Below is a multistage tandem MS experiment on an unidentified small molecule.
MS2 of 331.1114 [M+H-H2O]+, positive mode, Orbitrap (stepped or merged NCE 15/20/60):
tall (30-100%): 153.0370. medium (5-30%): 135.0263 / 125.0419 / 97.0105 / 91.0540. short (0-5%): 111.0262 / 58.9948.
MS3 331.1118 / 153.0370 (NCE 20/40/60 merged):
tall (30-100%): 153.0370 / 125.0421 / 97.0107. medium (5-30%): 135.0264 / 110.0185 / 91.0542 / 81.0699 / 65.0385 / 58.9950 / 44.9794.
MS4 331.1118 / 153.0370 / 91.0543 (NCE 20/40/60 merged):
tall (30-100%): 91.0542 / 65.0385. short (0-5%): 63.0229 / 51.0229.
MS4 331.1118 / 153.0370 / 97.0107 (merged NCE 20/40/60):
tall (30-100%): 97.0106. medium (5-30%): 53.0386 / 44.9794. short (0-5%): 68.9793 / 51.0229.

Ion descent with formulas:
C17H19N2O3S+, minus C9H10N2O2 gives C8H9OS+, minus CH2OS gives C7H7+
C17H19N2O3S+, minus C9H10N2O2 gives C8H9OS+, minus C3H4O gives C5H5S+
- Give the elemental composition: C17H20N2O4S
- Putative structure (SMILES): s1cc(C(=O)NNC(=O)C2C3C=CC(C3)C2C(=O)O)c(CC)c1C
